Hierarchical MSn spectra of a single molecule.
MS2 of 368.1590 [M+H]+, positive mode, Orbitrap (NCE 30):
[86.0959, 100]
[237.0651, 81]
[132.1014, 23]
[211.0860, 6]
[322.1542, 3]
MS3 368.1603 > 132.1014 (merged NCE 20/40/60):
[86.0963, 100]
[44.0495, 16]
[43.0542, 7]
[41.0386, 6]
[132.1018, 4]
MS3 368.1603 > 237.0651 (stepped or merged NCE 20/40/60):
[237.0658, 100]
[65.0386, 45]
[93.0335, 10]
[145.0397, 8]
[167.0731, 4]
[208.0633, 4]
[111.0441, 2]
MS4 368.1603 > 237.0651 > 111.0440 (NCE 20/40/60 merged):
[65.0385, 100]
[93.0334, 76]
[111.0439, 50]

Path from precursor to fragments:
C20H22N3O4+ -(C14H8N2O2)-> C6H14NO2+
C20H22N3O4+ -(C6H13NO2)-> C14H9N2O2+ -(C8H2N2)-> C6H7O2+
1. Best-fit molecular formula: C20H21N3O4
2. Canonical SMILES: O=C(O)C(CC(C)C)NC(=O)Nc1cccc(-c2nc3ccccc3o2)c1
